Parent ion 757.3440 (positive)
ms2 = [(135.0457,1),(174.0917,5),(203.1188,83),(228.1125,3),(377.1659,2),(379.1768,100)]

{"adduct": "[2M+H]+", "neutral_mass": "378.1692", "formula": "C21H22N4O3", "rdbe": "13", "smiles": "CC(=O)Nc1cccc2c1CCN(Cc1noc(-c3ccc(OC)cc3)n1)C2", "instrument": "Bruker timsTOF Pro 2", "collision_energy": "20/40/60 eV combined", "ccs": "268.5"}
